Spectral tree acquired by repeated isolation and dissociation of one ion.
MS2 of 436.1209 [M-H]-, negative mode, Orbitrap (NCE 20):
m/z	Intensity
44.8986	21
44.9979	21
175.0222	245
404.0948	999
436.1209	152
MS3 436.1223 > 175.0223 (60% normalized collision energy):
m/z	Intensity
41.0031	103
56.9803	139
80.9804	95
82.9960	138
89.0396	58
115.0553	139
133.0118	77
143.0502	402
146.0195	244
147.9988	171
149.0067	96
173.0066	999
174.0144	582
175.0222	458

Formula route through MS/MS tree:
C24H22NO5S- -(C14H15NO4)-> C10H7OS-
Elemental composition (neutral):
C24H23NO5S
What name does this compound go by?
Aleglitazar
What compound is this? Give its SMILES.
COC(Cc1ccc(OCCc2nc(-c3ccccc3)oc2C)c2ccsc12)C(=O)O
